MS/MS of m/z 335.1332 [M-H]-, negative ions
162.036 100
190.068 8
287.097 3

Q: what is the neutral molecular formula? C16H18F2N4O2. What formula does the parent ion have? C16H17F2N4O2-. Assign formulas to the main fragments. 287.097 C14H12FN4O2-; 162.036 C9H5FNO-. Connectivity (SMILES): O=C(NCCCc1nc(=O)[nH][nH]1)C1(c2ccc(F)cc2F)CCC1. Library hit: 1-(2,4-difluorophenyl)-N-[3-(5-oxo-2,5-dihydro-1H-1,2,4-triazol-3-yl)propyl]cyclobutane-1-carboxamide. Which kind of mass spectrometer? Bruker timsTOF Pro 2. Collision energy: 40 eV. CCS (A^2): 172.6.
